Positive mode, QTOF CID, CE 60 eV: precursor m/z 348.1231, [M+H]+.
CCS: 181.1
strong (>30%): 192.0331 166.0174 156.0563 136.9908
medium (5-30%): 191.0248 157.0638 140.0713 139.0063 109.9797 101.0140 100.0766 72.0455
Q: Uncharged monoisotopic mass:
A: 347.1149
Q: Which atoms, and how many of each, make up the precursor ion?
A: C16H19ClN5O2+
Q: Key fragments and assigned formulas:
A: 166.0174 C7H5ClN3+; 156.0563 C9H6N3+; 136.9908 C6H2ClN2+
Q: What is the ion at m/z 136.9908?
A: C6H2ClN2+
Q: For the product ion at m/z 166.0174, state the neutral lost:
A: C9H14N2O2
Q: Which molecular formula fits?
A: C16H18ClN5O2
Q: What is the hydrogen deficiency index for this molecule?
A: 10
Q: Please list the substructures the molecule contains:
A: amide, lactam, aniline nitrogen, nitrile, pyridine, aryl chloride
Q: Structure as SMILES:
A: CN(C)C(=O)C1CC(=O)N(C2CN(c3ccc(Cl)c(C#N)n3)C2)C1
